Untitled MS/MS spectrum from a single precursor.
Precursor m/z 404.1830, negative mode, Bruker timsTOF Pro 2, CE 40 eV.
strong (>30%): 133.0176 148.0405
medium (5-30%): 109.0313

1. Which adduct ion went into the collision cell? [M+HCOO]-
2. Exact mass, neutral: 359.1845
3. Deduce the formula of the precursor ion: C20H26N3O6-
4. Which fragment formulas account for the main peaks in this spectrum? 148.0405 C8H6NO2-, 133.0176 C7H3NO2-, 109.0313 C6H5O2-
5. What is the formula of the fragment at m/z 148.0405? C8H6NO2-
6. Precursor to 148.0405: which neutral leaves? C12H20N2O4
7. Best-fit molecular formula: C19H25N3O4
8. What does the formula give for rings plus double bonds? 9
9. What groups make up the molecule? amide; methoxy; nitrile; benzene ring; piperidine
10. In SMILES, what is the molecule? COc1cc(C#N)ccc1OCCCC(=O)NCC(=O)N1CCCCC1
